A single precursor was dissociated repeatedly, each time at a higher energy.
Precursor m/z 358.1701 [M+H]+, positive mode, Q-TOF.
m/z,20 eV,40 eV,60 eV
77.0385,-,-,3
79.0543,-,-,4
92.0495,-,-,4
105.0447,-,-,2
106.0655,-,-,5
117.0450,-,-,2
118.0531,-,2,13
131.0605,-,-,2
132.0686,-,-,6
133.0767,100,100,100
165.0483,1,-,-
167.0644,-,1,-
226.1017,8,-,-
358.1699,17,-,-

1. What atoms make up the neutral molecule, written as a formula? C18H23N5OS
2. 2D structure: CC(=O)NC1(c2nc(C)cs2)CCN(Cc2cc(C#N)n(C)c2C)C1
